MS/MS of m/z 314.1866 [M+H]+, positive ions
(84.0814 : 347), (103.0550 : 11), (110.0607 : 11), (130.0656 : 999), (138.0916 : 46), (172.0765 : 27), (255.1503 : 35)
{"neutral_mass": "313.1790", "formula": "C18H23N3O2", "precursor_ion": "C18H24N3O2+", "fragments": "138.0916 C8H12NO+, 130.0656 C9H8N+, 84.0814 C5H10N+", "rdbe": "9", "smiles": "NC(=O)CC1CCCCN1C(=O)CCn1ccc2ccccc21", "instrument": "Bruker timsTOF Pro 2", "collision_energy": "40 eV", "ccs": "165.8"}
